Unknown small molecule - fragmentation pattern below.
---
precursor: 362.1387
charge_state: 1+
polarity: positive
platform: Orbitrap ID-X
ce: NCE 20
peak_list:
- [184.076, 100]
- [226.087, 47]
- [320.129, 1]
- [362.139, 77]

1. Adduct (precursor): [M+H]+
2. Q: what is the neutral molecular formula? C22H19NO4
3. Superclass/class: Diphenylmethanes
4. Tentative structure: c1cccc(C(c2ccc(OC(C)=O)cc2)c2ccc(OC(C)=O)cc2)n1
5. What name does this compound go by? bisacodyl
